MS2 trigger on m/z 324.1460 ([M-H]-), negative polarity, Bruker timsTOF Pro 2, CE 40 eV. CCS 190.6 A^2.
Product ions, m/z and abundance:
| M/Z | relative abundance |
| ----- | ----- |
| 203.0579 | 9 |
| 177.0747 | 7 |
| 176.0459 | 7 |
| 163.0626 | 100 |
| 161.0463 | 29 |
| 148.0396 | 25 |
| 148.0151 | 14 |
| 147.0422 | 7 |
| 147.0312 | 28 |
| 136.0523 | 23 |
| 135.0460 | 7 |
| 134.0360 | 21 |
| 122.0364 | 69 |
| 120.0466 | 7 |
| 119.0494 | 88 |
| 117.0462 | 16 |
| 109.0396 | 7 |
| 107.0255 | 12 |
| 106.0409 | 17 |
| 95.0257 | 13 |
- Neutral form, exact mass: 325.1539
- Elemental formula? C17H19N5O2
- What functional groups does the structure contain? amide, aniline nitrogen, benzene ring, pyrimidine
- Give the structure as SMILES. Cc1cccc(NC(=O)CN(C)c2ncnc3onc(C)c23)c1C
